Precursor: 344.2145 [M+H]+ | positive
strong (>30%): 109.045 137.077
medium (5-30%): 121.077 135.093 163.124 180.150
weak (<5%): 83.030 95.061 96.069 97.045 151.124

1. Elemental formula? C20H26FN3O
2. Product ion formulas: 137.077 C9H10F+, 109.045 C7H6F+, 97.045 C6H6F+, 96.069 C5H8N2+
3. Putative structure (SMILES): Cn1ccnc1CC1CCCN(C(=O)C(C)(C)c2ccc(F)cc2)C1
4. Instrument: Bruker timsTOF Pro 2
5. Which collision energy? 60 eV
